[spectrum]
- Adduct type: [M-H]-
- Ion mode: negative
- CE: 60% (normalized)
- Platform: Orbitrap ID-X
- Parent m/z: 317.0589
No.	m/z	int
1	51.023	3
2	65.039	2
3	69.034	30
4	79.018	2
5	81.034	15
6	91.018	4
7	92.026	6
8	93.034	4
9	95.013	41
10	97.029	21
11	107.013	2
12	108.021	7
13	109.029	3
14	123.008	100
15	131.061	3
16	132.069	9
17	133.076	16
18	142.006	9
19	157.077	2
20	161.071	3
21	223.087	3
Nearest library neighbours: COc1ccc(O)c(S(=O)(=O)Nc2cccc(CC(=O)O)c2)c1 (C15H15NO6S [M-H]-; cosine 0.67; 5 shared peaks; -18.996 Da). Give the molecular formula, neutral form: C15H14N2O4S. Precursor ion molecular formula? C15H13N2O4S-. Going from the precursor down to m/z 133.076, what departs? C7H4O4S. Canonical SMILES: O=S(=O)(Nc1cnc2c(c1)CCC2)c1cccc2c1OCO2.
